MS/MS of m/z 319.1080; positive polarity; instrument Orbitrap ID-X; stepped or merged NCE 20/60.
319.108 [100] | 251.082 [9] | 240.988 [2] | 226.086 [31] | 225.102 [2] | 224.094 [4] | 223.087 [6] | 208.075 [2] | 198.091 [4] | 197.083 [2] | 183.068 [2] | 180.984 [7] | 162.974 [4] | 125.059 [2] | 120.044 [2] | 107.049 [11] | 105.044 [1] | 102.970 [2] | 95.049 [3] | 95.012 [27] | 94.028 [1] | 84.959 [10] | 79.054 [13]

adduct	[M+H]+
candidate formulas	C19H14N2O3 (+0.9 ppm), C11H15F5N2O3 (+1.4 ppm), C16H15FN2O4 (-2.7 ppm), C13H15N6O2P (+4.1 ppm); 35 CHNOPSFCl formulas within 5 ppm
formula	C19H14N2O3
fragments	251.082 C15H11N2O2+; 224.094 C14H12N2O+; 223.087 C14H11N2O+; 95.012 C5H3O2+; 79.054 C6H7+
groups	amide, benzene ring, furan
smiles	Cc1ccc2nc(-c3ccc(NC(=O)c4ccco4)cc3)oc2c1
